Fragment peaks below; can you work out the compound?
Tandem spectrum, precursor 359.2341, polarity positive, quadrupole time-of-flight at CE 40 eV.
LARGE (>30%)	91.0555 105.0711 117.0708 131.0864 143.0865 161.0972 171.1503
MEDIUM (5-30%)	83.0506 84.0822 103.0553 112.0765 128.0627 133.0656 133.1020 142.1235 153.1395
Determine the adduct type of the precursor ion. [M+H]+
Enter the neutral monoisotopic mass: 358.2256
What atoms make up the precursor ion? C21H31N2O3+
Fragmentation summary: 161.0972 C11H13O+; 131.0864 C10H11+; 91.0555 C7H7+
Assignment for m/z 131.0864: C10H11+
Precursor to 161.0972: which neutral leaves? C10H18N2O2
Key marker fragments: 84.0822 = tetrahydropyridinium (piperidine type)
Candidate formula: C21H30N2O3
double_bond_equivalents: 8
Functional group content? amide, benzene ring, piperidine
What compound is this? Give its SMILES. CCCNC(=O)C1CCCN(C(=O)C2(c3ccccc3)CCOCC2)C1
